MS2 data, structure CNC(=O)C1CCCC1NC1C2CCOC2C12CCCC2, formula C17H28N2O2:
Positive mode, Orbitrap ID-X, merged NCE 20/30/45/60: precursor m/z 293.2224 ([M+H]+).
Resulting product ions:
strong (>30%): 83.049 [C5H7O+] 293.223 [C17H29N2O2+]
medium (5-30%): 67.054 [C5H7+] 79.054 [C6H7+] 81.070 [C6H9+] 91.054 [C7H7+] 151.112 [C10H15O+] 197.165 [C11H21N2O+]
